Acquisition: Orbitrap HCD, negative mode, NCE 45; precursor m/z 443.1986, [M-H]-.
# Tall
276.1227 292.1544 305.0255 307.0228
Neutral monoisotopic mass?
444.2061
Composition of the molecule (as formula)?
C24H29FN2O5
Interpreted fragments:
292.1544 C16H22NO4-
Elucidated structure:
O(C)c1cc(C(=O)N2CCCC(C)(C(=O)NCc3ccc(F)cc3)C2)cc(OC)c1OC
